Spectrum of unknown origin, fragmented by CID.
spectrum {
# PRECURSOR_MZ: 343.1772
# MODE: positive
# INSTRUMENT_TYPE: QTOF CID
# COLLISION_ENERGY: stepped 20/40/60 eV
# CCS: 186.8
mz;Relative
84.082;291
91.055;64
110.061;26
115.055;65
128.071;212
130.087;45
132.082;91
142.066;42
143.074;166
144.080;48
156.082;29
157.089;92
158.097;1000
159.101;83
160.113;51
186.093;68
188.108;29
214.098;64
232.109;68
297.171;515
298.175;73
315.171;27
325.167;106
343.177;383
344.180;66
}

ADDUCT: [M+H]+
PRECURSOR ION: C18H23N4O3+
FORMULA: C18H22N4O3
GROUPS: carboxylic acid, amide, benzene ring, piperidine
SMILES: Cc1ccc(-n2nnc(CC(=O)N3CCCCC3C(=O)O)c2C)cc1
